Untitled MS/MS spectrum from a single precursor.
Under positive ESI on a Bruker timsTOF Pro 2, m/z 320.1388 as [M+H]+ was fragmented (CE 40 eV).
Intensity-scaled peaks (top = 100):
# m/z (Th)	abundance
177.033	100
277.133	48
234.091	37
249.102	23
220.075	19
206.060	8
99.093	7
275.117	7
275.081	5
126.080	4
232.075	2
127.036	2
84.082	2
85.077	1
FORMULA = C14H17F4N3O
SMILES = C(c1cc(F)cc(C(F)(F)F)c1)N1CCCN(C(N)=O)CC1
